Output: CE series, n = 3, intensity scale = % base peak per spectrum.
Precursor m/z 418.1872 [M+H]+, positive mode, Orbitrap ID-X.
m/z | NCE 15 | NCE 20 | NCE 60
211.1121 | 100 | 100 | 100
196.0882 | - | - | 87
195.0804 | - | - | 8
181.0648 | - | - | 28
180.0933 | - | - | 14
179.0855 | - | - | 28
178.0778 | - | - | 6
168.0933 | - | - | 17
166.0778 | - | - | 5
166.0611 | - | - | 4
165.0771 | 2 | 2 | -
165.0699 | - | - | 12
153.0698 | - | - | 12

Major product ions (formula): 211.1121 C15H15O+, 196.0882 C14H12O+, 180.0933 C14H12+, 179.0855 C14H11+, 168.0933 C13H12+, 165.0699 C13H9+
Which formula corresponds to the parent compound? C23H23N5O3
Annotated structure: COc1ccc(C(NC(=O)NCc2nc(-c3ccco3)n[nH]2)c2ccc(C)cc2)cc1
